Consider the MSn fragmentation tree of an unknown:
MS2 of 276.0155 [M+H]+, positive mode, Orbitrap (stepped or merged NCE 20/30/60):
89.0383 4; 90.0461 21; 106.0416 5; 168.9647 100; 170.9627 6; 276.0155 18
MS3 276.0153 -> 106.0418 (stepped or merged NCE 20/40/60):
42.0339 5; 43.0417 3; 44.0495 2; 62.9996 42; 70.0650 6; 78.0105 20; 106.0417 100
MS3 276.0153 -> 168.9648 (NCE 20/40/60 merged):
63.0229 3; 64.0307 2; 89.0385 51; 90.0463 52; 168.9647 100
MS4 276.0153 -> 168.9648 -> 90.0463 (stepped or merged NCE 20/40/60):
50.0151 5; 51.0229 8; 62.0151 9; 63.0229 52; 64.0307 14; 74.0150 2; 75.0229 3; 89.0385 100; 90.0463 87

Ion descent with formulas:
C11H16BrClN+ -(C7H7Br)-> C4H9ClN+
C11H16BrClN+ -(C4H10ClN)-> C7H6Br+ -(Br)-> C7H6+
- Neutral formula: C11H15BrClN
- Can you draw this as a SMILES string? CCN(CCCl)Cc1ccccc1Br
- Proper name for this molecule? DSP 4
